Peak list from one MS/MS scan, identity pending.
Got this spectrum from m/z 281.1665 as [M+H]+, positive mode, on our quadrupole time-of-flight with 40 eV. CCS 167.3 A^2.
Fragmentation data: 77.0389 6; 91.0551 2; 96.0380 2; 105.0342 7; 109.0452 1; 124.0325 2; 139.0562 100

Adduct [M+H]+ -> M = 281.1665 - 1.0073 = 280.1592 Da
Taking C15H21FN2O2 from the 12 candidates at 10 ppm (+1.8 ppm error, RDBE 6).
Peak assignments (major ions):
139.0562 C8H8FO+, loss of C7H14N2O
77.0389 C6H5+, loss of C9H17FN2O2; phenyl
The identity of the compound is COc1ccc(CNC2(C(N)=O)CCCCC2)cc1F, formula C15H21FN2O2.
Exact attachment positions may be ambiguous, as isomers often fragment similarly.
